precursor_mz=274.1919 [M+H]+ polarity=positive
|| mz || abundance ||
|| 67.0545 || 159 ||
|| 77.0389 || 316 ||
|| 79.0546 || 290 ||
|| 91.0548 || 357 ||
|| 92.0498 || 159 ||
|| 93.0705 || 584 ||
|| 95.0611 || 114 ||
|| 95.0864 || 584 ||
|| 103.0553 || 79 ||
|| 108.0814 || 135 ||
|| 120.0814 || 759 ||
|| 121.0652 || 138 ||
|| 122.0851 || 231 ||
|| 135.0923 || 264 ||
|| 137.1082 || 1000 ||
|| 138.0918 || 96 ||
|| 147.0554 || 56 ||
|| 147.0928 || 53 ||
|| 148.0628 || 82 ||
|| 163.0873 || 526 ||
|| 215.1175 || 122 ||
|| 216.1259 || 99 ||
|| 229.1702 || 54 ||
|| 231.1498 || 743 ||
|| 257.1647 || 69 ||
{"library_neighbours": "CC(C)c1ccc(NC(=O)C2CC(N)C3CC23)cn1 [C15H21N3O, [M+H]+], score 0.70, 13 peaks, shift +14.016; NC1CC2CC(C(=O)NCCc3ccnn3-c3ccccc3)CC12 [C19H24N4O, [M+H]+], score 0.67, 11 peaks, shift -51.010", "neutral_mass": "273.1841", "formula": "C16H23N3O", "fragments": "231.1498 C14H19N2O+, 137.1082 C8H13N2+, 120.0814 C8H10N+, 95.0864 C7H11+, 93.0705 C7H9+", "smiles": "CC(C)c1ccc(NC(=O)C2CC3CC(N)C3C2)cn1", "name": "6-amino-N-[6-(propan-2-yl)pyridin-3-yl]bicyclo[3.2.0]heptane-3-carboxamide", "instrument": "Bruker timsTOF Pro 2", "collision_energy": "40 eV", "ccs": "176.0"}
